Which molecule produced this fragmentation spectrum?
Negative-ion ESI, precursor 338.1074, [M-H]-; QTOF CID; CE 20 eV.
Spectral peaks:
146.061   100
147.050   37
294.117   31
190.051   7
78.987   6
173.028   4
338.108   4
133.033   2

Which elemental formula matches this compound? C16H21NO5S. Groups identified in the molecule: carboxylic acid; amide; sulfone; benzene ring. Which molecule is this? 2-{3-[2-(cyclopentanesulfonyl)acetamido]phenyl}propanoic acid. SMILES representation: c1c(NC(=O)CS(=O)(=O)C2CCCC2)cccc1C(C)C(=O)O.
